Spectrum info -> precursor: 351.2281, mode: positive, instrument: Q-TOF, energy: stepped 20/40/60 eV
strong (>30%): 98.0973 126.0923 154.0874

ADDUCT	[M+H]+
FORMULA	C19H30N2O4
FRAGMENTS	154.0874 C8H12NO2+, 126.0923 C7H12NO+, 98.0973 C6H12N+
RDBE	6
SMILES	C(=O)(CN1CCCCCC1=O)N1CC(C2CCCCC2)CC1C(=O)O
